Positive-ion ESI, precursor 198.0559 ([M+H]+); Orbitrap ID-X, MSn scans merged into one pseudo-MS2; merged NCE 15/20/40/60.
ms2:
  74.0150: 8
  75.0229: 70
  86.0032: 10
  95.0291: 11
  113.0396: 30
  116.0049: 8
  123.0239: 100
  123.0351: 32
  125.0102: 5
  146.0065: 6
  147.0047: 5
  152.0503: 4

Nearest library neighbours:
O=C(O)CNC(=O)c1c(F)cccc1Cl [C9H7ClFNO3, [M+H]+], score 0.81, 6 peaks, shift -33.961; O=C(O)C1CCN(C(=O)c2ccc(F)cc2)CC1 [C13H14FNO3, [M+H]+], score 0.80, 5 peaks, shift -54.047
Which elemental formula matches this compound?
C9H8FNO3
Interpreted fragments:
152.0503 C8H7FNO+; 123.0239 C7H4FO+; 95.0291 C6H4F+; 75.0229 C6H3+; 74.0150 C6H2+
What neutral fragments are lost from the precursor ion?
CH2O2 (formic acid (or H2O + CO)) to 152.0503; C2H5NO2 (glycine) to 123.0239
Structural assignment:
O=C(O)CNC(=O)c1ccccc1F
Molecule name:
2-[(2-fluorophenyl)carbonylamino]acetic acid
